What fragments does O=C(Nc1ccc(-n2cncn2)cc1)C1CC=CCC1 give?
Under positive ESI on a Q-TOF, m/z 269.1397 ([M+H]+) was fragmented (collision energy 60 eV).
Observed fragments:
strong (>30%): 106.0534 107.0604 117.0456 133.0634 134.0718 160.0751 [C10H10NO+]
medium (5-30%): 92.0489 [C6H6N+] 132.0563
CCS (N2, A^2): 176.3
